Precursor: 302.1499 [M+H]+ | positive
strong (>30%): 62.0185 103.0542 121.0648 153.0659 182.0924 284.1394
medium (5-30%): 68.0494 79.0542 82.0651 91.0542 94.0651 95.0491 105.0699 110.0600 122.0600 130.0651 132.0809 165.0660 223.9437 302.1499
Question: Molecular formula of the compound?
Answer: C16H19N3O3
Question: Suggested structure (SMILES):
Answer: O=c1cc(C2CCN(CC(O)c3ccccc3)C2)[nH]c(=O)[nH]1
Question: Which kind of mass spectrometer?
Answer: Orbitrap ID-X
Question: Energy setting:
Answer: NCE 20/30/60 merged
